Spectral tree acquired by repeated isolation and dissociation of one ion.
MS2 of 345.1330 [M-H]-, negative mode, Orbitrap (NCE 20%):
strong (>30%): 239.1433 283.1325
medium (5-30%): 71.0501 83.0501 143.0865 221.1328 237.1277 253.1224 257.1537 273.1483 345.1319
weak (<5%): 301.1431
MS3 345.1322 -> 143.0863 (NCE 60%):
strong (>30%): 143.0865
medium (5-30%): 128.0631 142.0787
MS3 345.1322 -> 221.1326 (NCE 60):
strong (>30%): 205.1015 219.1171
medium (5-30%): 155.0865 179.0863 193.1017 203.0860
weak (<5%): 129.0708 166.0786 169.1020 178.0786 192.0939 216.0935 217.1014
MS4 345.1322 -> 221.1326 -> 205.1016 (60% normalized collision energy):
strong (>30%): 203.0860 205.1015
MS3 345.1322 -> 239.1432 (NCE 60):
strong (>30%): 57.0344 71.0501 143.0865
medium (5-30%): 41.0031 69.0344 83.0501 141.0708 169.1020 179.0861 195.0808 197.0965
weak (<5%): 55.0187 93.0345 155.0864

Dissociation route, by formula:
C19H21O6- -(C8H10O6)-> C11H11-
C19H21O6- -(C2H4O6)-> C17H17- -(CH4)-> C16H13-
C19H21O6- -(C2H2O5)-> C17H19O-
FORMULA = C19H22O6
NAME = Gibberellic Acid 3-Isolactone
SMILES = C=C1CC23CC1(O)CCC2C1=CC2OC(=O)C(C)(C2O)C1C3C(=O)O
